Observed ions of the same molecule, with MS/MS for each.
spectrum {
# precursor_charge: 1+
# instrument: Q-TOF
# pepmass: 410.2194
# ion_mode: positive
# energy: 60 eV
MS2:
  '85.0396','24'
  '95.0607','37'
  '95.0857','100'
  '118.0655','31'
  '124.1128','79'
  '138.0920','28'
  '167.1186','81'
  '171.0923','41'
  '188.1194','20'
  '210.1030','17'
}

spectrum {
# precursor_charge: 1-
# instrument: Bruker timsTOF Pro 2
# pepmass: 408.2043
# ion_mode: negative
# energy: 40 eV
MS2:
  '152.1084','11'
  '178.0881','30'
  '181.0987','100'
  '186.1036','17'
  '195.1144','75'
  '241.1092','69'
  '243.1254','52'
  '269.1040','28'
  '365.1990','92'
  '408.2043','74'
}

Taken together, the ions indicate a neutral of 409.2121 from 410.2194 as [M+H]+; 409.2116 from 408.2043 as [M-H]-.
{"formula": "C22H27N5O3", "fragments": "from the [M+H]+ precursor, 171.0923 C11H11N2+, 167.1186 C9H15N2O+, 124.1128 C8H14N+, 95.0857 C7H11+, 95.0607 C5H7N2+", "smiles": "Cc1nn(-c2ccccc2)c(C)c1NC(=O)CN1C(=O)NC2(CCCCCC2)C1=O"}
